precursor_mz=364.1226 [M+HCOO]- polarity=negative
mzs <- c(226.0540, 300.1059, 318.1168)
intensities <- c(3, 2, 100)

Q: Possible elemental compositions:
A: C17H21NO3S (+0.6 ppm), C10H21N7OS2 (-1.6 ppm), C12H16F3N5O2 (-3.8 ppm); 20 CHNOPSFCl formulas within 5 ppm
Q: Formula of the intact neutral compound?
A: C17H21NO3S
Q: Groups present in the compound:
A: alcohol; sulfonamide; benzene ring
Q: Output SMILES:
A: Cc1cccc(CS(=O)(=O)NCC(O)Cc2ccccc2)c1
Q: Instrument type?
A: Orbitrap ID-X
Q: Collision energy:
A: NCE 15
